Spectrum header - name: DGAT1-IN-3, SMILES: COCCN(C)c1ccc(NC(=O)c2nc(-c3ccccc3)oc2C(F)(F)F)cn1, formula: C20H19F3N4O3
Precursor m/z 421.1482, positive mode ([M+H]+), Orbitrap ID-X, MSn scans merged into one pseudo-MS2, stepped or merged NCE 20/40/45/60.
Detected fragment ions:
high [above 30% of base peak]: 176.0820 [C9H10N3O+] | mid [5-30%]: 82.0287,135.0553 [C7H7N2O+],137.0346,148.0506 [C7H6N3O+],160.0506 [C8H6N3O+],214.0478 [C10H7F3NO+],421.1484 [C20H20F3N4O3+] | low [below 5%]: 80.0369,135.0428,151.0867 [C8H11N2O+],161.0585 [C8H7N3O+]
